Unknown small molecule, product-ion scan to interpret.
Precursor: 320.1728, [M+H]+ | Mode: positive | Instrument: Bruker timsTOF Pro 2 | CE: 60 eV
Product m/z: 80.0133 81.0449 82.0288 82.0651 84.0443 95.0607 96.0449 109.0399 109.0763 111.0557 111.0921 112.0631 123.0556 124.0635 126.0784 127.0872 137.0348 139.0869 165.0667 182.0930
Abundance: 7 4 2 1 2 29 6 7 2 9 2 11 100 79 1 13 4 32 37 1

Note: [M+H]+ assumed; M = 320.1728 - 1.0073 = 319.1655 Da.
The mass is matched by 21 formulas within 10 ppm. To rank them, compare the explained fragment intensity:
C15H21N5O3 +3.4 ppm, 100%
C10H22ClN9O +6.1 ppm, 100%
C9H22N9O2P +6.6 ppm, 100%
C12H22FN5O4 -0.2 ppm, 99%
Parsimony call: C15H21N5O3 (+3.4 ppm, RDBE 8) beats C10H22ClN9O, which covers the fragments equally but needs more heteroatom kinds.
Key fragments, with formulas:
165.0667 C8H9N2O2+, loss of C7H13N3O
139.0869 C7H11N2O+, loss of C8H11N3O2
127.0872 C6H11N2O+, loss of C9H11N3O2
123.0556 C6H7N2O+, loss of C9H15N3O2
95.0607 C5H7N2+, loss of C10H15N3O3
Annotation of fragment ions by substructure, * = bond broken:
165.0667 *C(=O)c1nn2c(c1C)OCCC2
139.0869 *Cc1c(C)nn(C)c1OC
127.0872 *c1c(C)nn(C)c1OC
123.0556 *c1c(C)nn(C)c1OC
Confirmed: COc1c(CNC(=O)c2nn3c(c2C)OCCC3)c(C)nn1C (C15H21N5O3).
